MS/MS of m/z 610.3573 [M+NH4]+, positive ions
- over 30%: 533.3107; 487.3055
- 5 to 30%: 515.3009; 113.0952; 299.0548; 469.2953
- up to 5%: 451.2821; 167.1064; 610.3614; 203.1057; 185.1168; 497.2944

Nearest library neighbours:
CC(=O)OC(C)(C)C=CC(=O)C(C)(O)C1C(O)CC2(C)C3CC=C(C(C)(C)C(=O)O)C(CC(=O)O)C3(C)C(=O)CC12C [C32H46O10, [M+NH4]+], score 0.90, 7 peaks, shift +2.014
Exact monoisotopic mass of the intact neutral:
592.3247
Suggest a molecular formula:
C32H48O10
Parent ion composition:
C32H52NO10+
Identify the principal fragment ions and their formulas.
533.3107 C30H45O8+; 515.3009 C30H43O7+; 487.3055 C29H43O6+; 469.2953 C29H41O5+; 113.0952 C7H13O+
Which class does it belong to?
Prenol lipids / Triterpenoids
Predicted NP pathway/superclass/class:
Terpenoids / Triterpenoids
Compound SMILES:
CC(=O)OC(C)(C)CCC(=O)C(C)(O)C1C(O)CC2(C)C3CC=C(C(C)(C)C(=O)O)C(CC(=O)O)C3(C)C(=O)CC12C
Biological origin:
Trichosanthes cucumeroides
Which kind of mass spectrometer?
Orbitrap ID-X
Energy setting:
NCE 15
